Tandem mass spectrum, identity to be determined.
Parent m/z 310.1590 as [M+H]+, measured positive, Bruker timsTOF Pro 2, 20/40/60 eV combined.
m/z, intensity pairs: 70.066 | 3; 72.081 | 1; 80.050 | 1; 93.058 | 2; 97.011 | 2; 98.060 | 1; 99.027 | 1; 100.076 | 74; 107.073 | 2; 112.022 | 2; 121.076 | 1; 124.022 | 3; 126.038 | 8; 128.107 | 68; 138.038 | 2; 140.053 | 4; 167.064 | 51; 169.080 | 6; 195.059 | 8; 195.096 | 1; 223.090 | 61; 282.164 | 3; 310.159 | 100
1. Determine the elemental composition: C15H23N3O2S
2. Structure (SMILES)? O=C1CN(CCCN2CCOCC2)CCN1c1cccs1
